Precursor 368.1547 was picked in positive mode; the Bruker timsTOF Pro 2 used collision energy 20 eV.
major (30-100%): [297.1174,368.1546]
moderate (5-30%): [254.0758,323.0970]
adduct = [M+H]+
formula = C19H21N5OS
fragments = 323.0970 C17H15N4OS+; 297.1174 C16H17N4S+; 254.0758 C14H12N3S+
neutral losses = C2H7N (dimethylamine or ethylamine) to 323.0970
groups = urea, benzene ring, piperazine, thiophene, pyrimidine
smiles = CCNC(=O)N1CCN(c2ncnc3sc(-c4ccccc4)cc23)CC1
